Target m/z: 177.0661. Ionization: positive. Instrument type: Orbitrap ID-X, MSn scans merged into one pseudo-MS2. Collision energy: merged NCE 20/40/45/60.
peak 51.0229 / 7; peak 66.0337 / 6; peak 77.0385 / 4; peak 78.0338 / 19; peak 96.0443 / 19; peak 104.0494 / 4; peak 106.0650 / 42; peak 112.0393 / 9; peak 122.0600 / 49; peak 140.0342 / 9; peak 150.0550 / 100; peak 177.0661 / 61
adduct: [M+H]+
neutral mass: 176.0586
formula: C9H8N2O2
groups: carboxylic acid, pyridine, imidazole
name: 1-methylimidazo[1,5-a]pyridine-7-carboxylic acid
smiles: Cc1ncn2ccc(C(=O)O)cc12
